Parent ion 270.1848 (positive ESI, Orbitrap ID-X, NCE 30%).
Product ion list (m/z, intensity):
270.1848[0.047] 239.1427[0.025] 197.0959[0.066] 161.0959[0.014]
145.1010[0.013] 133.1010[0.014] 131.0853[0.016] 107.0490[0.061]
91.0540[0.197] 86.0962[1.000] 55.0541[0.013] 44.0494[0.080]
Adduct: [M+H]+
Formula: C18H23NO
Name: Bifemelane
Smiles: CNCCCCOc1ccccc1Cc1ccccc1
